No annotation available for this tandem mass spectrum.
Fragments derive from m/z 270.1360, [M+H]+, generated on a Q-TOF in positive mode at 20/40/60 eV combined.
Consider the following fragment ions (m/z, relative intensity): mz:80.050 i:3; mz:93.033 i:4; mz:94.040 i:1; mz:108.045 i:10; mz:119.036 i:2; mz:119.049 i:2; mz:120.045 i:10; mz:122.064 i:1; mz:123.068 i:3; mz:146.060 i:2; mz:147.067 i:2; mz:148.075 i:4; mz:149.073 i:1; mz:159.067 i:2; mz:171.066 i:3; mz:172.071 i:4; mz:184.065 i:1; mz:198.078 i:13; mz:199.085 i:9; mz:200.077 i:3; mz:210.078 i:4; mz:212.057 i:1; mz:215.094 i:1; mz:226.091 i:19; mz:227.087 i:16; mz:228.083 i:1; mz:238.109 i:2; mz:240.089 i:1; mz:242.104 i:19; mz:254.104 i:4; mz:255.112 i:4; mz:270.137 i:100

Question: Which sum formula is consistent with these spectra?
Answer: C14H15N5O
Question: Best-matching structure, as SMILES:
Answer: CCn1cnc2c(Nc3ccc(OC)cc3)ncnc21
